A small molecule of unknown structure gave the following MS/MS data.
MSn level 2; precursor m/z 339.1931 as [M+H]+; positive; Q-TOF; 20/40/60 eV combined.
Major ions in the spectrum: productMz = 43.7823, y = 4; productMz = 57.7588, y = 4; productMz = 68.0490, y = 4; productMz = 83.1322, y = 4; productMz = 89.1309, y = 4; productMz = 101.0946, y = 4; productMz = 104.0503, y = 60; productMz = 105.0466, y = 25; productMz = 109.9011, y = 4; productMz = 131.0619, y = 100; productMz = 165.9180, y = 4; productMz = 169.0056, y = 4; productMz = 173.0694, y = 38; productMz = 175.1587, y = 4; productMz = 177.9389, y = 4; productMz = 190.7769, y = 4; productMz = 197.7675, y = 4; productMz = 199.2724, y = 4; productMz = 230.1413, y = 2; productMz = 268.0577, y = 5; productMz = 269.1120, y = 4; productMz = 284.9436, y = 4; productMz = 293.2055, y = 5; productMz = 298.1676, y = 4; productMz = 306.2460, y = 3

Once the [M+H]+ adduct is accounted for, M = 339.1931 - 1.0073 = 338.1858 Da.
Against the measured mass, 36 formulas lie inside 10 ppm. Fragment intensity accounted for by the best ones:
C18H22N6O +0.9 ppm, 79%
C15H23FN6O2 -2.5 ppm, 81%
C18H27FN2OS +8.9 ppm, 78%
C15H26N6OS -9.0 ppm, 79%
Equally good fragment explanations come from C18H22N6O and C15H23FN6O2. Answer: C18H22N6O, with +0.9 ppm error and RDBE 11.
Taking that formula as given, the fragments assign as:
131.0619 C8H7N2+, loss of C10H16N4O
105.0466 C6H5N2+, loss of C12H18N4O
104.0503 C7H6N+, loss of C11H17N5O
68.0490 C4H6N+, loss of C14H17N5O
Which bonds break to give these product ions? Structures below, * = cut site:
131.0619 *Cc1cnn2ccccc12
105.0466 *C(*)c1ccnn1CC
Hence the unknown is C1(NCc2cnn3ccccc23)CCC(=O)NC1c1ccnn1CC, corresponding to C18H22N6O.
